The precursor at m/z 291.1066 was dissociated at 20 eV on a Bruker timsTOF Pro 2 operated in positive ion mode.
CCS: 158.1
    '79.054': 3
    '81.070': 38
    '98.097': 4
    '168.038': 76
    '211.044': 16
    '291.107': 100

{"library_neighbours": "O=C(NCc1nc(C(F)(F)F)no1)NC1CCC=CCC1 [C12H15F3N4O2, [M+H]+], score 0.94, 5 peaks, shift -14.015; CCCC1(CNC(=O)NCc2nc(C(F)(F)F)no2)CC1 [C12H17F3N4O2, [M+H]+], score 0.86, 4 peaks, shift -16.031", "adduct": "[M+H]+", "formula": "C11H13F3N4O2", "smiles": "CC1(NC(=O)NCc2nc(C(F)(F)F)no2)CC=CC1"}
